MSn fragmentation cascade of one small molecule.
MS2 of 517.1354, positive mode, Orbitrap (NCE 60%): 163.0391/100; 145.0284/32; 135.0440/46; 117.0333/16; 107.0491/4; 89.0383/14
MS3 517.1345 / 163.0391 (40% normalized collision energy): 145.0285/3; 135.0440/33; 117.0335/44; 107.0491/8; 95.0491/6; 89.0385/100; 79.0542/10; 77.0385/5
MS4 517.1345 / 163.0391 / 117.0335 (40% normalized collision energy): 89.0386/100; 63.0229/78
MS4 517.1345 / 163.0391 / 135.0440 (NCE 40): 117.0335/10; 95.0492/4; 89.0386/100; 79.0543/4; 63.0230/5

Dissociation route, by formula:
C25H25O12+, minus C16H18O9 gives C9H7O3+, minus CH2O2 gives C8H5O+
C25H25O12+, minus C16H18O9 gives C9H7O3+, minus CO gives C8H7O2+
So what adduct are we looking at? [M+H]+
Identify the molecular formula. C25H24O12
Class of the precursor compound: Organooxygen compounds / Alcohols and polyols
To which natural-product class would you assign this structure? Shikimates and Phenylpropanoids / Phenylpropanoids (C6-C3)
Assigned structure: O=C(C=Cc1ccc(O)c(O)c1)OC1CC(OC(=O)C=Cc2ccc(O)c(O)c2)(C(=O)O)CC(O)C1O
Assigned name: Cynarin
Documented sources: Echinacea angustifolia, Cynara cardunculus and others
